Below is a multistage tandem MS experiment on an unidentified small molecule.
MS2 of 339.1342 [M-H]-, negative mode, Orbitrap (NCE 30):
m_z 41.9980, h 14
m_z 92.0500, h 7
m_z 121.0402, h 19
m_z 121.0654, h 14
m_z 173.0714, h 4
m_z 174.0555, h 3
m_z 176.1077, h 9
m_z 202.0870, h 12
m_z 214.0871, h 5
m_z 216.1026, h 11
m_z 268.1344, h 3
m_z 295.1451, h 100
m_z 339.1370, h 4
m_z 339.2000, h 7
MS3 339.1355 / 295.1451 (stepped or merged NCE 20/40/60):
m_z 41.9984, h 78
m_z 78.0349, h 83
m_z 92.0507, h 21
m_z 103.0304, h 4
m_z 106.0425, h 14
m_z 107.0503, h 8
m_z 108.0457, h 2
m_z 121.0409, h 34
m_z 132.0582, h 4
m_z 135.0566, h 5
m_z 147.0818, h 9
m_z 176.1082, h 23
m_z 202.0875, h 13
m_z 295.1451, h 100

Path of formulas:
C19H19N2O4-, minus CO2 gives C18H19N2O2-
formula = C19H20N2O4
smiles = c1(C(=O)N2CCCC2Cc2cccc(OC)c2)cncc(C(=O)O)c1
